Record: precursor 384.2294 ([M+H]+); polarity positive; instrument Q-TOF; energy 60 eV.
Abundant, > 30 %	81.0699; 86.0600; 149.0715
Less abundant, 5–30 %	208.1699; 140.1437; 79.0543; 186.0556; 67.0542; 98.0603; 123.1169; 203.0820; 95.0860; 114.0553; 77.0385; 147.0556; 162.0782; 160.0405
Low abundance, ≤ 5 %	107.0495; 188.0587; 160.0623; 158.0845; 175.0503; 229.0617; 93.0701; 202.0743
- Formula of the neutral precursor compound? C22H29N3O3
- Which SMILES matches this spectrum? COc1ccc(-c2noc(CCCC(=O)N3CCCC4CCCCC43)n2)cc1
- Any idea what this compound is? 1-(decahydroquinolin-1-yl)-4-[3-(4-methoxyphenyl)-1,2,4-oxadiazol-5-yl]butan-1-one
